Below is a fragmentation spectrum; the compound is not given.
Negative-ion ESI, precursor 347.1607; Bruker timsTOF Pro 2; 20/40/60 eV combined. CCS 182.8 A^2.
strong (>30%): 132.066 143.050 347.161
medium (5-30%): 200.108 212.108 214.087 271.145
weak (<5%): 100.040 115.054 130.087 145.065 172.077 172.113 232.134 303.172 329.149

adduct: [M-H]-
formula: C18H24N2O5
groups: carboxylic acid; amide; methoxy; benzene ring
smiles: COCCN(CC(=O)O)C(=O)CC1c2ccccc2CCN1C(C)=O
